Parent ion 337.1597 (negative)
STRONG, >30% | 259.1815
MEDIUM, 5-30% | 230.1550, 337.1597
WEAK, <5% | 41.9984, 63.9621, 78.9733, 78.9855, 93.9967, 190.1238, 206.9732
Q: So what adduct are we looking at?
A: [M-H]-
Q: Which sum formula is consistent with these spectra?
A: C17H26N2O3S
Q: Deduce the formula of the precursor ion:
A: C17H25N2O3S-
Q: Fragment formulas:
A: 259.1815 C16H23N2O-; 230.1550 C15H20NO-; 190.1238 C12H16NO-; 93.9967 CH4NO2S-; 78.9855 CH3O2S-; 78.9733 HNO2S-
Q: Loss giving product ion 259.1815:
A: CH2O2S
Q: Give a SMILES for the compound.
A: CCC(NC(=O)C1CCCN(S(C)(=O)=O)C1)c1ccc(C)cc1
Q: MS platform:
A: Orbitrap ID-X, MSn scans merged into one pseudo-MS2
Q: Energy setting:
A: merged NCE 20/30/40/60
